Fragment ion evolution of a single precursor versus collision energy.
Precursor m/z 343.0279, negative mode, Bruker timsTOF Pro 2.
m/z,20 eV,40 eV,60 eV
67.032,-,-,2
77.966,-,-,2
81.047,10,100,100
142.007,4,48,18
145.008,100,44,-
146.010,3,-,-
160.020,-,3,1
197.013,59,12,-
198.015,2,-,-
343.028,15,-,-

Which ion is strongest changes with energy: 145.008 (C4H5N2O2S-) at the low end, 81.047 (C4H5N2-) at the high end.
1. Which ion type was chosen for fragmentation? [M-H]-
2. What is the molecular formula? C12H13ClN4O4S
3. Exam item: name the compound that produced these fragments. N-(4-chloro-2-hydroxyphenyl)-2-(1-methyl-1H-imidazole-4-sulfonamido)acetamide
4. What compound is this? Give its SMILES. Cn1cnc(S(=O)(=O)NCC(=O)Nc2ccc(Cl)cc2O)c1
